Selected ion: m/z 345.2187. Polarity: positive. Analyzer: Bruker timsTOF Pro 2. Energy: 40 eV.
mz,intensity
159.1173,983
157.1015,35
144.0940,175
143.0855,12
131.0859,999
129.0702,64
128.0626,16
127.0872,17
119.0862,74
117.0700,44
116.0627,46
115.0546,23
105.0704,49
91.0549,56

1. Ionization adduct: [M+H]+
2. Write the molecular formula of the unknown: C20H28N2O3
3. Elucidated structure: COC(=O)N1CCCN(C(=O)C2(c3cc(C)cc(C)c3)CCC2)CC1
